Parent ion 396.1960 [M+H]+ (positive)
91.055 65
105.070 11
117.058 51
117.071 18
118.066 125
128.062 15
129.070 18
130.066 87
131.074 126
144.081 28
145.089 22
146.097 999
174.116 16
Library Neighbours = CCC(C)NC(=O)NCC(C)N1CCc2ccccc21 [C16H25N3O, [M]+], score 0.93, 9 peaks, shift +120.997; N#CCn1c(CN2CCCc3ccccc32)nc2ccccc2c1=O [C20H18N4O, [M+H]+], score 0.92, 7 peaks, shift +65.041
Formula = C19H29N3O4S
Diagnostic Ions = 91.055 = benzyl/tropylium
Groups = carboxylic acid, tertiary amine, aniline nitrogen, sulfonamide, benzene ring, piperidine
Smiles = CCN(CC(=O)O)C1CCN(S(=O)(=O)c2ccc3c(c2)N(C)CCC3)CC1
Name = 2-[ethyl({1-[(1-methyl-1,2,3,4-tetrahydroquinolin-7-yl)sulfonyl]piperidin-4-yl})amino]acetic acid
Instrument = Bruker timsTOF Pro 2
Collision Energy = 60 eV
Ccs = 189.4
